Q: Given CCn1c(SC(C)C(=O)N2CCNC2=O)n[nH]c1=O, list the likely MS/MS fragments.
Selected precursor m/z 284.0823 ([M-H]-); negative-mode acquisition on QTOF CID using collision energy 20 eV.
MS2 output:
strong (>30%): 143.016 [C6H7O2S-] 241.077 [C9H13N4O2S-] 284.083 [C10H14N5O3S-]
medium (5-30%): 103.034 [C3H7N2S-] 180.042
weak (<5%): 101.018 [C3H5N2S-]
